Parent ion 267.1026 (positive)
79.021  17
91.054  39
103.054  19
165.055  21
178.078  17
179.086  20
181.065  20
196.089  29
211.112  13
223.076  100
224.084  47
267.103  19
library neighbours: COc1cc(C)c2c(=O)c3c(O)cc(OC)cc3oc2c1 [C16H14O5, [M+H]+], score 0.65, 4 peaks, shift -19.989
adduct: [M+H]+
candidate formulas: C11H20Cl2N2O (+0.2 ppm), C7H15FN6O2S (-3.0 ppm), C17H14O3 (+3.9 ppm); 13 CHNOPSFCl formulas within 5 ppm
formula: C17H14O3
fragments: 224.084 C15H12O2+, 223.076 C15H11O2+, 179.086 C14H11+, 178.078 C14H10+
class: Isoflavonoids / O-methylated isoflavonoids
smiles: COc1cc(C)c2c(=O)c(-c3ccccc3)coc2c1
name: 5-Methyl-7-methoxyisoflavone
instrument: Orbitrap ID-X
collision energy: NCE 60%
